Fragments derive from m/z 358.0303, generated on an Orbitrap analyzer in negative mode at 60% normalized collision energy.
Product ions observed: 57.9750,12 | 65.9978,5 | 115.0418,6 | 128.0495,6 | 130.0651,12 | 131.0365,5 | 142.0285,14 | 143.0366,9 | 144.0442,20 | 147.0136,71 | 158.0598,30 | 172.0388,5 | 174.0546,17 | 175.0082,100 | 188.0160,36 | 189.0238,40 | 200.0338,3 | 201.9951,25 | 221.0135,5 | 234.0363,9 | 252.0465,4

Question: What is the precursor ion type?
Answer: [M-H]-
Question: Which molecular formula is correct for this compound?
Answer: C18H14ClNO3S
Question: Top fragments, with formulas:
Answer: 201.9951 C10H4NO2S-; 174.0546 C10H8NO2-; 158.0598 C10H8NO-; 144.0442 C9H6NO-; 143.0366 C9H5NO-; 130.0651 C9H8N-; 128.0495 C9H6N-; 57.9750 CNS-
Question: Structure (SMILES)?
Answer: COC(=O)C1C(=O)c2ccccc2N=C1SCc1ccccc1Cl
Question: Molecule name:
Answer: methyl 2-{[(2-chlorophenyl)methyl]sulfanyl}-4-oxo-1,4-dihydroquinoline-3-carboxylate
